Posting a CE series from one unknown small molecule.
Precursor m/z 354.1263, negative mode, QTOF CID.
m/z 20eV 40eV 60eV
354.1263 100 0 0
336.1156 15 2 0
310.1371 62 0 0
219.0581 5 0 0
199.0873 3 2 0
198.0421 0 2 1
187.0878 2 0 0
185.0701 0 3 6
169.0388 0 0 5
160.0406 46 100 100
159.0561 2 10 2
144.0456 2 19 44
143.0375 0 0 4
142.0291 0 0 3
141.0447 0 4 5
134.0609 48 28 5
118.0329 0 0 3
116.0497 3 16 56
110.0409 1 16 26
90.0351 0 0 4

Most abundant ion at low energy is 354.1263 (C19H17FN3O3-); at high energy it is 160.0406 (C9H6NO2-).
Give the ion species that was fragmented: [M-H]-. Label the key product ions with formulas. 336.1156 C19H15FN3O2-; 310.1371 C18H17FN3O-; 160.0406 C9H6NO2-; 159.0561 C9H7N2O-; 144.0456 C9H6NO-; 134.0609 C8H8NO-; 116.0497 C8H6N-; 110.0409 C6H5FN-. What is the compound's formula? C19H18FN3O3. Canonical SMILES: NC(=O)c1ccccc1CC(=O)NC1CCN(c2ccccc2F)C1=O. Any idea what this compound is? 2-({[1-(2-fluorophenyl)-2-oxopyrrolidin-3-yl]carbamoyl}methyl)benzamide.
